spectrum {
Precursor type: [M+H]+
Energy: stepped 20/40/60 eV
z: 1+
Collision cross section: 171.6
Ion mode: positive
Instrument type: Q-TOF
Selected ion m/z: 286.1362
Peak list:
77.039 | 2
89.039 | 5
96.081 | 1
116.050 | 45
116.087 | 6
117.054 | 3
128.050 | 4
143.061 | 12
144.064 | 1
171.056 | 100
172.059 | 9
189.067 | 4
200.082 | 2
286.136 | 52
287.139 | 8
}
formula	C16H16FN3O
name	(1R,5S,6R)-6-(fluoromethyl)-3-(2-phenyl-1H-imidazole-4-carbonyl)-3-azabicyclo[3.1.0]hexane
smiles	O=C(c1c[nH]c(-c2ccccc2)n1)N1CC2C(CF)C2C1
